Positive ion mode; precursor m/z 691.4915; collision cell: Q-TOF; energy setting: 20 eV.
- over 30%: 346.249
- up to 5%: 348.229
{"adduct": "[2M+H]+", "formula": "C20H31N3O2", "precursor_ion": "C40H63N6O4+", "fragments": "346.249 C20H32N3O2+"}
